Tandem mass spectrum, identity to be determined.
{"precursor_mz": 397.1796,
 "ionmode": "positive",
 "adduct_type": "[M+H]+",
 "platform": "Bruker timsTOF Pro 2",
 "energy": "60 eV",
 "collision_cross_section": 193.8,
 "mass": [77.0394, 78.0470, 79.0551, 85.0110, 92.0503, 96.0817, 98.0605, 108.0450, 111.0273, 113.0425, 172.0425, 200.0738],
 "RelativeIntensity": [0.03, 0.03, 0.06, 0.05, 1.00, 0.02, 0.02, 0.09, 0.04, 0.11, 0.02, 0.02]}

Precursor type [M+H]+; M(neutral) = 397.1796 - 1.0073 = 396.1723 Da.
Mass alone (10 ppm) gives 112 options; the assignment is C19H28N2O5S, error +1.1 ppm, RDBE 7.
Product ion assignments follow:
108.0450 C6H6NO+, loss of C13H23NO4S
92.0503 C6H6N+, loss of C13H23NO5S
79.0551 C6H7+, loss of C13H22N2O5S
78.0470 C6H6+, loss of C13H23N2O5S
77.0394 C6H5+, loss of C13H24N2O5S; phenyl
Likely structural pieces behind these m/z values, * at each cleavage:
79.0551 *c1ccccc1
78.0470 *c1ccccc1
77.0394 *c1ccccc1
Pretty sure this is 4-(2,3-dihydroxy-3-methylbutanoyl)-9-(phenylimino)-1-oxa-9lambda6-thia-4-azaspiro[5.5]undecan-9-one, C19H28N2O5S, SMILES CC(C)(O)C(O)C(=O)N1CCOC2(CCS(=O)(=Nc3ccccc3)CC2)C1.
WARNING: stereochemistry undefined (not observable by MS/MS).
